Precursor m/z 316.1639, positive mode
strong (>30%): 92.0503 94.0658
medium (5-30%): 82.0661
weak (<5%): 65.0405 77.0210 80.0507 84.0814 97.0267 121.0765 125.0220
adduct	[M+H]+
formula	C15H20F3N3O
precursor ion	C15H21F3N3O+
smiles	O=C(CCC(F)(F)F)N(Cc1cccnc1)CC1CCNC1
instrument	Bruker timsTOF Pro 2
collision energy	60 eV
ccs	169.1
